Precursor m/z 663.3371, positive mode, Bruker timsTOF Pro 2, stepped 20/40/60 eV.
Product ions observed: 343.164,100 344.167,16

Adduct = [2M+Na]+
Neutral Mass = 320.1736
Formula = C17H24N2O4
Fragments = 343.164 C17H24N2NaO4+
Rdbe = 7
